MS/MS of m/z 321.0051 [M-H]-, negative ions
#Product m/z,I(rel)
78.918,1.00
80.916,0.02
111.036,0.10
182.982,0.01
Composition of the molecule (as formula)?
C14H12BrFN2O
Structural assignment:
Cc1cc(Br)ccc1CC(=O)Nc1ccncc1F
Instrument:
Bruker timsTOF Pro 2
Collision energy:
40 eV
Collision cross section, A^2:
165.6
